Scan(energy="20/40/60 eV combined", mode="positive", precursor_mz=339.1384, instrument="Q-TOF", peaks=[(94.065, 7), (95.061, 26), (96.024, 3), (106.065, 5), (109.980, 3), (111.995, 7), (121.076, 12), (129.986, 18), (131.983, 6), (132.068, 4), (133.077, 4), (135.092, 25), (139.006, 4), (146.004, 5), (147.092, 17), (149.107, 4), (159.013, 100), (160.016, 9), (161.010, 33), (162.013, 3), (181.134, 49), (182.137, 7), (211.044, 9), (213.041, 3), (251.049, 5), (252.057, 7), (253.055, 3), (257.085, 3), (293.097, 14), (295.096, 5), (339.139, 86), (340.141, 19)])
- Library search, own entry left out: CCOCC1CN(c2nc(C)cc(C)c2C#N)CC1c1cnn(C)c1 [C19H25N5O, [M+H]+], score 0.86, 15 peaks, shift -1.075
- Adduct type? [M+H]+
- Candidate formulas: C16H20ClFN4O (+0.5 ppm), C16H22N2O4S (+3.2 ppm), C14H24FO6P (+4.9 ppm), C9H19FN8O3S (+7.8 ppm); 67 CHNOPSFCl formulas within 10 ppm
- Identify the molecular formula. C16H20ClFN4O
- Identify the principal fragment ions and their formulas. 293.097 C14H15ClFN4+; 181.134 C10H17N2O+; 159.013 C6H5ClFN2+; 147.092 C9H11N2+; 135.092 C8H11N2+; 129.986 C5H2ClFN+; 121.076 C7H9N2+; 95.061 C5H7N2+
- What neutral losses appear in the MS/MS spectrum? C2H6O (ethanol) to 293.097
- Tentative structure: CCOCC1CN(c2ncc(Cl)cc2F)CC1c1cnn(C)c1
